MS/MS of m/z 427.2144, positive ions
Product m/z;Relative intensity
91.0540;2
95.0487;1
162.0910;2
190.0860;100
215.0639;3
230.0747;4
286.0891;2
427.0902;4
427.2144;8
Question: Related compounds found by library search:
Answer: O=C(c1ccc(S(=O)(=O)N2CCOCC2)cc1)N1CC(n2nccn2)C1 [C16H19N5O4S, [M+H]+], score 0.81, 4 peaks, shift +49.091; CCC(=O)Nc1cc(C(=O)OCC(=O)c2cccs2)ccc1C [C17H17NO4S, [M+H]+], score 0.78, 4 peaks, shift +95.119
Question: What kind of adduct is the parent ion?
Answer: [M+H]+
Question: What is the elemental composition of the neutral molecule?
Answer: C23H27FN4O3
Question: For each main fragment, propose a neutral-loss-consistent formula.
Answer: 190.0860 C11H12NO2+
Question: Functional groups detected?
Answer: amide; aniline nitrogen; benzene ring; morpholine; pyrrolidine; pyrimidine; aryl fluoride
Question: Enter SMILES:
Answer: O=C(c1ccc(N2CCOCC2)cc1)N1CC2CCCC2(COc2ncc(F)cn2)C1
Question: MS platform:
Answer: Orbitrap ID-X
Question: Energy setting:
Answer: merged NCE 20/30/60
